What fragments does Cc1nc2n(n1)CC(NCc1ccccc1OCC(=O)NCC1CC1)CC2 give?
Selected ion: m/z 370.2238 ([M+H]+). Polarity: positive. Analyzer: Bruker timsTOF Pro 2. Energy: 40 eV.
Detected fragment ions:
ms2 = [(91.055, 4, "C7H7+"), (107.050, 22, "C7H7O+"), (118.066, 5, "C8H8N+"), (119.050, 3, "C8H7O+"), (135.045, 4, "C8H7O2+"), (146.061, 15, "C9H8NO+"), (153.114, 2, "C7H13N4+"), (164.072, 100, "C9H10NO2+")]
CCS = 188.2
